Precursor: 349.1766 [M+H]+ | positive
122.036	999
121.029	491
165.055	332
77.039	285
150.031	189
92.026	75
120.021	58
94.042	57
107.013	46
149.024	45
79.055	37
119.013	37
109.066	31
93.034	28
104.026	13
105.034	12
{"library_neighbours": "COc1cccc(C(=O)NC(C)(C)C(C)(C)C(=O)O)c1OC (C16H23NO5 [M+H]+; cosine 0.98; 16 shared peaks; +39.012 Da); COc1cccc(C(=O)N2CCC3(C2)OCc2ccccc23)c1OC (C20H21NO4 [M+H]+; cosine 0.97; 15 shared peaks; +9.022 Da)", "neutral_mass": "348.1685", "candidate_formulas": "C18H24N2O5 (+2.3 ppm), C16H26F2N2O2S (+2.9 ppm), C14H25F5N2S (+9.9 ppm); 53 CHNOPSFCl formulas within 10 ppm", "formula": "C18H24N2O5", "smiles": "COc1cccc(C(=O)N2CCN(C(=O)C3CCOC3)CC2)c1OC", "instrument": "Bruker timsTOF Pro 2", "collision_energy": "60 eV", "ccs": "183.7"}
